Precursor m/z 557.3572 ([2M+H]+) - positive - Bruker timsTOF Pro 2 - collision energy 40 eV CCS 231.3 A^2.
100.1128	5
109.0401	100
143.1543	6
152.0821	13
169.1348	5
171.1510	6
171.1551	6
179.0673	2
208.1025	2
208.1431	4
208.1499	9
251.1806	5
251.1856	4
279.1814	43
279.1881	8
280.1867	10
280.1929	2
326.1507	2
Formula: C14H22N4O2
Smiles: Cc1[nH]ncc1C(=O)N1CCN(CC(C)C)C(=O)C1C
